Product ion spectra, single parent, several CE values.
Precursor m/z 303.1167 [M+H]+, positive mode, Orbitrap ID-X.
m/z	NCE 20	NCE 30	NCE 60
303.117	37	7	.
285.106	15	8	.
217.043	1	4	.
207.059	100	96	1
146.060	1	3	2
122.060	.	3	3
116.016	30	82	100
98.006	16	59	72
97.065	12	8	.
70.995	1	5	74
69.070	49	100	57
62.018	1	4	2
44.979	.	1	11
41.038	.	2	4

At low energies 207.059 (C10H11N2OS+) dominates the spectrum; 116.016 (C4H6NOS+) does so at high energies.
Fragments	285.106 C16H17N2OS+, 207.059 C10H11N2OS+, 116.016 C4H6NOS+, 98.006 C4H4NS+, 97.065 C6H9O+, 69.070 C5H9+
Formula	C16H18N2O2S
Smiles	O=C(Nc1cccc(OCc2cscn2)c1)C1CCCC1
